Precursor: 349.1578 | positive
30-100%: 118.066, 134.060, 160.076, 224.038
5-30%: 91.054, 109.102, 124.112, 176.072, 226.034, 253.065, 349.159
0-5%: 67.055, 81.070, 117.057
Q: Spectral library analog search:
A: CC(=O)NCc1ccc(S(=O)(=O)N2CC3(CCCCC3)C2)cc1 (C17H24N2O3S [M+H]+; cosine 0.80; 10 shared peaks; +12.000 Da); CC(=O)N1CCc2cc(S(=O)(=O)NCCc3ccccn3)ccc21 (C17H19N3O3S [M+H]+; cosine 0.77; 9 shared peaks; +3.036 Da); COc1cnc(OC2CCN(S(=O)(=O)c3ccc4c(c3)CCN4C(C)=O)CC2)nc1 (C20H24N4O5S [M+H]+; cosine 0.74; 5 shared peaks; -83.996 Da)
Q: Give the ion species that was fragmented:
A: [M+H]+
Q: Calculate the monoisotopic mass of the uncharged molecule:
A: 348.1508
Q: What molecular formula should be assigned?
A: C18H24N2O3S
Q: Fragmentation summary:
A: 253.065 C11H13N2O3S+, 224.038 C10H10NO3S+, 160.076 C10H10NO+, 134.060 C8H8NO+, 124.112 C8H14N+, 118.066 C8H8N+, 109.102 C8H13+, 91.054 C7H7+
Q: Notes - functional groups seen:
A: amide; sulfonamide; benzene ring
Q: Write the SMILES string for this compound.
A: CC(=O)N1CCc2cc(S(=O)(=O)NCCC3=CCCCC3)ccc21
Q: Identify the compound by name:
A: 1-acetyl-N-[2-(cyclohex-1-en-1-yl)ethyl]-2,3-dihydro-1H-indole-5-sulfonamide
Q: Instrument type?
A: Bruker timsTOF Pro 2
Q: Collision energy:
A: 20/40/60 eV combined
Q: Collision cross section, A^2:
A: 183.8
